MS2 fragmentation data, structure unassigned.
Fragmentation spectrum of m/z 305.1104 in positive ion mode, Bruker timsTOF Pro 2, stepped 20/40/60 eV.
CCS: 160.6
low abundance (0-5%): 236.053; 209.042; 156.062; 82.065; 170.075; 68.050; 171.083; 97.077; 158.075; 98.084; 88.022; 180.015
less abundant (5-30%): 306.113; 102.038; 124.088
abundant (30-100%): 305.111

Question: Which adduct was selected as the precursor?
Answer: [M+H]+
Question: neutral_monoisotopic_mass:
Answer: 304.1028
Question: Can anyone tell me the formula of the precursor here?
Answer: C11H21N4O2S2+
Question: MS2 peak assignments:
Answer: 170.075 C7H12N3S+, 102.038 C4H8NS+, 97.077 C5H9N2+, 82.065 C5H8N+, 68.050 C4H6N+
Question: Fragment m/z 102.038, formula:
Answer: C4H8NS+
Question: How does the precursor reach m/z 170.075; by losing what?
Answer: C4H9NO2S
Question: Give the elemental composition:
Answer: C11H20N4O2S2
Question: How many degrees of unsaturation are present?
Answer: 4
Question: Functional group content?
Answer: aniline nitrogen, sulfonamide
Question: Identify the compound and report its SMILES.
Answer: CCCc1nsc(N2CCCN(S(C)(=O)=O)CC2)n1
